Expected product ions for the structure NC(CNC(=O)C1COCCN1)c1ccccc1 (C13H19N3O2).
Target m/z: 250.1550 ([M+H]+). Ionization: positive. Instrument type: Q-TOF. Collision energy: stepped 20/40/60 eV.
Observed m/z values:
dominant (above 30% of base peak): 86.0610 [C4H8NO+]	103.0553 [C8H7+]	120.0818 [C8H10N+]	148.0765 [C9H10NO+]	233.1303 [C13H17N2O2+]
intermediate (5-30%): 77.0394 [C6H5+]	91.0549 [C7H7+]	93.0708 [C7H9+]	147.0927 [C9H11N2+]	232.1454 [C13H18N3O+]
minor (below 5%): 105.0710 [C8H9+]	250.1560 [C13H20N3O2+]
Ion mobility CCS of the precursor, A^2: 158.9
